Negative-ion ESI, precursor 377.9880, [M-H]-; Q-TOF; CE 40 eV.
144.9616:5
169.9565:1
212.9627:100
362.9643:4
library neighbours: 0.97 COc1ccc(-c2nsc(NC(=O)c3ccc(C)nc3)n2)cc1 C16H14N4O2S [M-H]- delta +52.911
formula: C16H11Cl2N3O2S
groups: amide, methoxy, benzene ring, aryl chloride
smiles: c1(OC)ccc(-c2nsc(NC(=O)c3cc(Cl)ccc3Cl)n2)cc1
name: 2,5-dichloro-N-[3-(4-methoxyphenyl)-1,2,4-thiadiazol-5-yl]benzamide
